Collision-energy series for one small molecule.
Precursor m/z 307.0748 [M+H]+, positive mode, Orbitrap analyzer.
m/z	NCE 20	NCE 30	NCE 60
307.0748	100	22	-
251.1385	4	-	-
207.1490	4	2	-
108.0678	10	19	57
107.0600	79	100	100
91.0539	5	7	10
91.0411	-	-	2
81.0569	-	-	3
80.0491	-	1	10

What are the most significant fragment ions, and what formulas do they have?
108.0678 C6H8N2+; 107.0600 C6H7N2+
Neutral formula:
C14H14N2O4S
Deduced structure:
Nc1ccc(NS(=O)(=O)c2ccc3c(c2)OCCO3)cc1
Name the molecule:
N-(4-aminophenyl)-2,3-dihydro-1,4-benzodioxine-6-sulfonamide
